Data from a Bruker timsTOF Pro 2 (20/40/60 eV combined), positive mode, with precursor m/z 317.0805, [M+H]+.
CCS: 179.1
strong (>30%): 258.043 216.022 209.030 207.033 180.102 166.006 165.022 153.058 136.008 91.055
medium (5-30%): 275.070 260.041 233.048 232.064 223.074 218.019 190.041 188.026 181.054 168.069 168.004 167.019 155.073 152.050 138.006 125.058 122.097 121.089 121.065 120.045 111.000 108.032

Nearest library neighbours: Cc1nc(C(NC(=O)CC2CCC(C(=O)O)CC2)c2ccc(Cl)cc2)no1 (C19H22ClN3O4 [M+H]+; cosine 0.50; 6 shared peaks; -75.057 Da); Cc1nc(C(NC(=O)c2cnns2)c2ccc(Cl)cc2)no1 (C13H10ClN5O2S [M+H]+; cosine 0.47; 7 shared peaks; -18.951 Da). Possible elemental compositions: C15H13ClN4O2 (+1.6 ppm), C21H13FS (+3.2 ppm), C13H12ClF3N4 (+9.4 ppm); 76 CHNOPSFCl formulas within 10 ppm. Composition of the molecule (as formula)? C15H13ClN4O2. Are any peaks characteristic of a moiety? 91.055 = benzyl/tropylium. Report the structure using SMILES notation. Cc1nc(C(NC(=O)c2ccc[nH]2)c2ccc(Cl)cc2)no1. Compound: N-[(4-chlorophenyl)(5-methyl-1,2,4-oxadiazol-3-yl)methyl]-1H-pyrrole-2-carboxamide.
